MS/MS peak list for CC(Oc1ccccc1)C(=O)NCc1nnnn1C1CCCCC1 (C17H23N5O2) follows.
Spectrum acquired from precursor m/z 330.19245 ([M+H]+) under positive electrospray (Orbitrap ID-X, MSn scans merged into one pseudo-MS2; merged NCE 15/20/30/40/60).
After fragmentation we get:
**> 30 %** 51.02288, 77.03847 [C6H5+], 95.04900 [C6H7O+], 100.06149 [C2H6N5+], 121.06452 [C8H9O+], 126.07709 [C4H8N5+], 248.11414 [C11H14N5O2+]
**5–30 %** 44.04945 [C2H6N+], 55.02900, 71.03510 [CH3N4+], 93.06967 [C7H9+], 105.04457
